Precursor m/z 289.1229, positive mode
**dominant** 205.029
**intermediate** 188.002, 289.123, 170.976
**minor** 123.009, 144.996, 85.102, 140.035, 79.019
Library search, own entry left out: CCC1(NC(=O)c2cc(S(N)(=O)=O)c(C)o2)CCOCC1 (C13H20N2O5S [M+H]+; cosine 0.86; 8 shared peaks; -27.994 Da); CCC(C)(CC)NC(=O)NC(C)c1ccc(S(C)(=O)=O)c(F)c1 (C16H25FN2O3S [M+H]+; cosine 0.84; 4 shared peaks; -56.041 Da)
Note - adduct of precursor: [M+H]+
Identify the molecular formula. C12H20N2O4S
Which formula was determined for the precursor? C12H21N2O4S+
Top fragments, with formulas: 205.029 C6H9N2O4S+, 188.002 C6H6NO4S+, 170.976 C6H3O4S+, 144.996 C5H5O3S+, 85.102 C6H13+
Top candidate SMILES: Cc1oc(C(=O)NC(C)C(C)(C)C)cc1S(N)(=O)=O
MS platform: Bruker timsTOF Pro 2
CE: 20/40/60 eV combined
